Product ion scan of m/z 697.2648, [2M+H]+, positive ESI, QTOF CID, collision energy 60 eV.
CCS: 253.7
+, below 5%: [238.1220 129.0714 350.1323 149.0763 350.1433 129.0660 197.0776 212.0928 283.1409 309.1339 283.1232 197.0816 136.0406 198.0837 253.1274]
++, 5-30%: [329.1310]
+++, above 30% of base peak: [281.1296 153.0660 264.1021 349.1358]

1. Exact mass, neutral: 348.1285
2. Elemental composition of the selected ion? C36H37F4N4O6+
3. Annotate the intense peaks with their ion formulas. 349.1358 C18H19F2N2O3+; 264.1021 C17H14NO2+; 153.0660 C7H9N2O2+; 149.0763 C10H10F+
4. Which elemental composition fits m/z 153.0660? C7H9N2O2+
5. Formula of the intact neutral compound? C18H18F2N2O3
6. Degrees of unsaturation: 10
7. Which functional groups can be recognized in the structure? amide, benzene ring, pyridine
8. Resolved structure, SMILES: Cn1ccc(C(=O)NC2CCCc3cc(OC(F)F)ccc32)cc1=O
9. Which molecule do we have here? N-[6-(difluoromethoxy)-1,2,3,4-tetrahydronaphthalen-1-yl]-1-methyl-2-oxo-1,2-dihydropyridine-4-carboxamide
